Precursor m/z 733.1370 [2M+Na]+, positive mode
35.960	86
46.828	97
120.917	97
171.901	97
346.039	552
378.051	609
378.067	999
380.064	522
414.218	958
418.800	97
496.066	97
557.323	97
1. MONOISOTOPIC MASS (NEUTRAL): 355.0757
2. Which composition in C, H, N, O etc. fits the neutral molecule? C15H18ClN3O3S
3. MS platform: Bruker timsTOF Pro 2
4. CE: 20/40/60 eV combined
5. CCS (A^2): 254.5
